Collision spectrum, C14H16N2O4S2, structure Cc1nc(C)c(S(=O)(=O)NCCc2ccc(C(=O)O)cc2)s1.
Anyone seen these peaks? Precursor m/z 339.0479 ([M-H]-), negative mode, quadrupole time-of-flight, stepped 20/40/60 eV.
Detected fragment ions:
- ≤ 5 %: 118.066 [C8H8N-] 64.971 [HO2S-]
- 5–30 %: 184.044 [C8H10NO2S-] 91.056 [C7H7-] 190.996 91.981 [CH2NO2S-]
- > 30 %: 339.048 [C14H15N2O4S2-] 135.045 [C8H7O2-]
